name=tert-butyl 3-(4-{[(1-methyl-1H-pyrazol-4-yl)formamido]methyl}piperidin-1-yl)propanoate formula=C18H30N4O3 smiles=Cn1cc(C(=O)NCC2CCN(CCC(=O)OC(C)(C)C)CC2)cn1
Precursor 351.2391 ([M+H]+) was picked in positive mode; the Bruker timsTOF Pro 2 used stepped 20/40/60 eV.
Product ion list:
109.040 100 C5H5N2O+
110.097 7 C7H12N+
170.118 14 C9H16NO2+
192.114 3 C10H14N3O+
235.156 30 C12H19N4O+
295.177 92 C14H23N4O3+
351.239 3 C18H31N4O3+
